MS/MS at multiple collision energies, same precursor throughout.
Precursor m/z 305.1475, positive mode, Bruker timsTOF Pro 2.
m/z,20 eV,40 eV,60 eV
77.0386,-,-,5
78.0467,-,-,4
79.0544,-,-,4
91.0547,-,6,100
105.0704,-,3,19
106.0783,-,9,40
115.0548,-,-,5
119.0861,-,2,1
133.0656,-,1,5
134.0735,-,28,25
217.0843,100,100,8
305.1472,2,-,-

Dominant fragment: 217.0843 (C11H12F3O+) at low energy, 91.0547 (C7H7+) at high energy.
1. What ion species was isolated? [M+H]+
2. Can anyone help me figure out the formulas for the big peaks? 217.0843 C11H12F3O+; 105.0704 C8H9+; 91.0547 C7H7+
3. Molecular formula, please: C14H19F3N2O2
4. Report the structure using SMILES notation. Cc1cc(CN(C)CC(N)=O)cc(C)c1OCC(F)(F)F
5. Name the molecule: 2-({[3,5-dimethyl-4-(2,2,2-trifluoroethoxy)phenyl]methyl}(methyl)amino)acetamide
